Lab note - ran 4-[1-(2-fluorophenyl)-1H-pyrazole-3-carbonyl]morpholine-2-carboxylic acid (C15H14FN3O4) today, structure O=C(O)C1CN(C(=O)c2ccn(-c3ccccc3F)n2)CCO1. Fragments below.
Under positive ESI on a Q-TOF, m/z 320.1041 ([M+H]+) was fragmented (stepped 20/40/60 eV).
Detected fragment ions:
95.029[3] [C6H4F+]
107.030[3]
114.034[2]
134.041[19]
141.046[4]
160.044[7] [C9H5FN2+]
189.047[100] [C10H6FN2O+]
207.057[3]
274.099[11] [C14H13FN3O2+]
320.104[19] [C15H15FN3O4+]
Collision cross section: 168.8
